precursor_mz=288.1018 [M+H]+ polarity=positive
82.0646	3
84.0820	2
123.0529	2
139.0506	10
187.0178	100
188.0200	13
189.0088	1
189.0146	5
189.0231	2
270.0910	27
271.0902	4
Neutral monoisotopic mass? 287.0940
Candidate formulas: C11H17N3O4S (+1.9 ppm), C9H19F2N3OS2 (+2.7 ppm), C10H19ClFNO5 (+3.3 ppm), C9H22NO5PS (-3.9 ppm); 39 CHNOPSFCl formulas within 10 ppm
Which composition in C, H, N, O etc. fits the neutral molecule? C11H17N3O4S
Note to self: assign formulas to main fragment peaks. 270.0910 C11H16N3O3S+, 187.0178 C6H7N2O3S+
Neutral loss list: H2O (water) to 270.0910
Rings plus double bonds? 5
Resolved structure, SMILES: C1CN(S(=O)(=O)c2cc(C(N)=O)n(C)c2)CC1(C)O
Which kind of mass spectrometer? Bruker timsTOF Pro 2
Which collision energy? 20 eV
Collision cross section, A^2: 164.3
